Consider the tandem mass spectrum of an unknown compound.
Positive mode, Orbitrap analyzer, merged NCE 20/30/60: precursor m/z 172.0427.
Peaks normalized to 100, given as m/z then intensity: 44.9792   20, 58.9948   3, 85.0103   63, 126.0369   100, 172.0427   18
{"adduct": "[M+H]+", "formula": "C7H9NO2S", "smiles": "Cc1nc(CC(=O)O)c(C)s1"}
